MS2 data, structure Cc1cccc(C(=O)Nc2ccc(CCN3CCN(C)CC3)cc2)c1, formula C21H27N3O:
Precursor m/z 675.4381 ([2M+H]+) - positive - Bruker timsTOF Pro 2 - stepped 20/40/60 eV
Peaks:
mass,abundance
119.048,9
238.123,19
338.223,100
CCS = 276.8
